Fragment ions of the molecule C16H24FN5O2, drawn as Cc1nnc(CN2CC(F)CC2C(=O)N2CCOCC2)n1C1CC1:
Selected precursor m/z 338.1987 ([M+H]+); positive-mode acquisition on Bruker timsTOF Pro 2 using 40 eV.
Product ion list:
strong (>30%): 100.0763 [C5H10NO+] 136.0874 [C7H10N3+] 203.1297 [C11H15N4+]
medium (5-30%): 215.1199 [C10H16FN2O2+] 102.0720 [C5H9FN+] 223.1362 [C11H16FN4+]
weak (<5%): 120.0812 [C8H10N+]
